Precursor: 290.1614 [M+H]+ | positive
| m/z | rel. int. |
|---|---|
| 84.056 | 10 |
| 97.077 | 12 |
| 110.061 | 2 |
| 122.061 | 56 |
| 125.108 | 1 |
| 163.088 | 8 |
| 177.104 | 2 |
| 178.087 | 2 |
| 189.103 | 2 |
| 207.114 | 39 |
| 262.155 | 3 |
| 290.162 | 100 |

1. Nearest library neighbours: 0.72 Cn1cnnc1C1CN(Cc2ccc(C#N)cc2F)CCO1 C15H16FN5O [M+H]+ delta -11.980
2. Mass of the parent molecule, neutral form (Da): 289.1539
3. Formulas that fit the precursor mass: C14H19N5O2 (+0.9 ppm), C13H24ClN3O2 (-5.5 ppm), C8H21F2N5O4 (-7.0 ppm); 12 CHNOPSFCl formulas within 10 ppm
4. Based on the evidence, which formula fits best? C14H19N5O2
5. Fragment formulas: 207.114 C11H15N2O2+; 163.088 C9H11N2O+; 122.061 C7H8NO+; 84.056 C3H6N3+
6. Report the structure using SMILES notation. COc1ccc(C2OCCC2NCc2cnnn2C)cn1
7. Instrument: Bruker timsTOF Pro 2
8. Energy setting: 20 eV
9. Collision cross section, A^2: 158.1
